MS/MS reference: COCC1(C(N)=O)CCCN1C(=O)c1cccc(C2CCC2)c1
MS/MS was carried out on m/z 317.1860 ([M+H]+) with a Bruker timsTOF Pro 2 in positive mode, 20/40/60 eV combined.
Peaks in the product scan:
BEGIN PEAKS
317.184|65.9
182.080|14.0
151.039|100.0
125.071|23.3
125.061|11.4
123.045|14.3
END PEAKS
Ion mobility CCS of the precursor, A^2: 270.8
